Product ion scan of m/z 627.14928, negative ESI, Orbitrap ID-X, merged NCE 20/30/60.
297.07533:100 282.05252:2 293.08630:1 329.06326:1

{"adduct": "[M+Cl]-", "neutral_mass": "592.1792", "candidate_formulas": "C28H32O14 (+1.1 ppm), C27H28ClF3N6O4 (-2.3 ppm), C33H28N4O5S (+3.1 ppm), C27H35F3O7S2 (+3.8 ppm), C34H31ClF2O5 (-4.9 ppm); 411 CHNOPSFCl formulas within 5 ppm", "formula": "C28H32O14", "class": "Phenylpropanoids and polyketides > Isoflavonoids > Isoflavonoid O-glycosides", "np_class": "Shikimates and Phenylpropanoids > Isoflavonoids > Isoflavones", "smiles": "COc1ccc(-c2coc3c(OC)c(OC4OC(COC5OCC(O)(CO)C5O)C(O)C(O)C4O)ccc3c2=O)cc1", "main_genus": "Glycosmis"}
